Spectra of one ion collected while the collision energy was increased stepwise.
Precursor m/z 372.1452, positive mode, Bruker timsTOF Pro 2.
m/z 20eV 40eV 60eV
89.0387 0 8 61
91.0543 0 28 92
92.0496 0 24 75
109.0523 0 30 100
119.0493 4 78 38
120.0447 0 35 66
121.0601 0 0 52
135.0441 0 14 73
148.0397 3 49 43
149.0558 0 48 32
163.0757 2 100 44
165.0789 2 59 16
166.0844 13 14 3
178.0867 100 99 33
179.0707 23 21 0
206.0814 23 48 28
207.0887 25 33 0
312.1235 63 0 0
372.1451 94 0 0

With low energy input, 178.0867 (C10H12NO2+) is the prominent product ion; with high energy input, 109.0523 (C6H7NO+) is.
Adduct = [M+H]+
Fragments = 312.1235 C18H18NO4+, 206.0814 C11H12NO3+, 179.0707 C10H11O3+, 178.0867 C10H12NO2+, 165.0789 C9H11NO2+, 163.0757 C10H11O2+, 148.0397 C8H6NO2+, 135.0441 C8H7O2+
Formula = C20H21NO6
Smiles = COC(=O)Cc1ccc(OCC(=O)Nc2ccc3c(c2)OCCCO3)cc1
